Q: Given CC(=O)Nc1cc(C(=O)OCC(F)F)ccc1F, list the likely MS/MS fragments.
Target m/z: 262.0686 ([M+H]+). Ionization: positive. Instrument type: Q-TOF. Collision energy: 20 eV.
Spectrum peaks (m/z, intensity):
| m/z | I(rel) | annotation |
| --- | --- | --- |
| 138.036 | 9 |  |
| 180.046 | 100 |  |
| 220.058 | 9 | C9H9F3NO2+ |
| 262.069 | 6 | C11H11F3NO3+ |
CCS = 158.6
